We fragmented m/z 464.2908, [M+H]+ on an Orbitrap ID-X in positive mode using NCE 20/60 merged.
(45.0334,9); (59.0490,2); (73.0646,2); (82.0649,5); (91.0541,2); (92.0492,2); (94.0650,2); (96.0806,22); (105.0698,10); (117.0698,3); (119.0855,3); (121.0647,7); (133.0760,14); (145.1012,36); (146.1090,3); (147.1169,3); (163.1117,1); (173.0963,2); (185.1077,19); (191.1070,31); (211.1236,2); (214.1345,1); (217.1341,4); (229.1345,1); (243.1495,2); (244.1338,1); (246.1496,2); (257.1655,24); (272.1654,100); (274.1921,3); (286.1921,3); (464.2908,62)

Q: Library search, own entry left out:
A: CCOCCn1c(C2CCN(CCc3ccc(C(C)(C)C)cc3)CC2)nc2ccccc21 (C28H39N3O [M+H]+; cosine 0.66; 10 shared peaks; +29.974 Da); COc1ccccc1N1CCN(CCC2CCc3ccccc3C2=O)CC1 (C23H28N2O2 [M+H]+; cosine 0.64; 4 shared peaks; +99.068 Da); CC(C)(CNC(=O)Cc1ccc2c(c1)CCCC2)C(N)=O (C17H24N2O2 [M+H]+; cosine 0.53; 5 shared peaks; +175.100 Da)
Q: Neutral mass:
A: 463.2835
Q: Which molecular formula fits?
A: C28H37N3O3
Q: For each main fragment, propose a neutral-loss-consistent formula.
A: 272.1654 C17H22NO2+; 191.1070 C12H15O2+; 145.1012 C11H13+
Q: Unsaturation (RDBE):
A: 12
Q: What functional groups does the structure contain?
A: carboxylic acid, tertiary amine, benzene ring, piperidine, imidazole
Q: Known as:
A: Bilastine
Q: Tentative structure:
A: CCOCCn1c(C2CCN(CCc3ccc(C(C)(C)C(=O)O)cc3)CC2)nc2ccccc21
